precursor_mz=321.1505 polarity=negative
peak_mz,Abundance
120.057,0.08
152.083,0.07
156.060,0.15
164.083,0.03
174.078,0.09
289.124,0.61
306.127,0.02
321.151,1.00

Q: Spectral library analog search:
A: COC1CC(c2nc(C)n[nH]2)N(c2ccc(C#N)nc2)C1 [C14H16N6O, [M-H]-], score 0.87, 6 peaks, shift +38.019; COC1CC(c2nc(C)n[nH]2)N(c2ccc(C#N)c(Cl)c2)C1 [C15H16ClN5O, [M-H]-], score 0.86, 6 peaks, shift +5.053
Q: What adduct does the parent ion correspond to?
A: [M-H]-
Q: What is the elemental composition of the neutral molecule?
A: C14H22N6OS
Q: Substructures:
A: methoxy; pyrrolidine
Q: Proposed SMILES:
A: C1(OC)CC(c2nc(C)n[nH]2)N(c2nc(C(C)(C)C)ns2)C1
Q: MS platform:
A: Bruker timsTOF Pro 2
Q: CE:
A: 20 eV
Q: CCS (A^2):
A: 184.4
